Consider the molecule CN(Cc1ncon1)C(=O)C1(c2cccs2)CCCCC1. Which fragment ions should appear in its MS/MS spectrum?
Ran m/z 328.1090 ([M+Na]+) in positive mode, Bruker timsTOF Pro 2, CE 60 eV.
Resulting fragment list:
77.039;0.44
91.055;0.65
97.012;1.00
104.061;0.35
123.027;0.20
124.029;0.32
135.027;0.32
149.025;0.20
